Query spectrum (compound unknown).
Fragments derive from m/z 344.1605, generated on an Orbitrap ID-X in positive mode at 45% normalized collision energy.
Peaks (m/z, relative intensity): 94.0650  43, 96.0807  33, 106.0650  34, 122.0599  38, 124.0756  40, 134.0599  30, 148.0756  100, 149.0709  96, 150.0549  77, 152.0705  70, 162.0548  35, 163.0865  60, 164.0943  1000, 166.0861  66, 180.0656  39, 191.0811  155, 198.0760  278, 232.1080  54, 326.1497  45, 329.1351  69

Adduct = [M+H]+
Formula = C18H21N3O4
Smiles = c12cc(NC(=O)c3coc(C4CCOCC4)n3)ccc1OCCN2C
